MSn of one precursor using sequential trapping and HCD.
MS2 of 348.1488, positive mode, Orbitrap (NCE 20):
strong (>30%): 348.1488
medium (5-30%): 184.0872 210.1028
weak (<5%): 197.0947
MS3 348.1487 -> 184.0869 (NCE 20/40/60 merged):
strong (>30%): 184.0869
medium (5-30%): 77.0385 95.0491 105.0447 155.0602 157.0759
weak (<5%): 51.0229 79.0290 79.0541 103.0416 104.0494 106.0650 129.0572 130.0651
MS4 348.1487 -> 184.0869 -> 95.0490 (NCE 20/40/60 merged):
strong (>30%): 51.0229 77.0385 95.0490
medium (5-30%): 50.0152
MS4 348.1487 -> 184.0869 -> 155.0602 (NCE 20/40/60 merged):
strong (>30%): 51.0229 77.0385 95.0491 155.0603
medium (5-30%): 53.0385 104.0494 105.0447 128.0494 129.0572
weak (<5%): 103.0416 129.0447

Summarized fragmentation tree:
C16H22N5O2S+ -(C5H12N2O2S)-> C11H10N3+ -(CH3N)-> C10H7N2+
What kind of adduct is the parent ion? [M+H]+. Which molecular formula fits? C16H21N5O2S. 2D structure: CN(C)S(=O)(=O)N(C)C1CN(c2ccc(-c3ccccc3)nn2)C1.
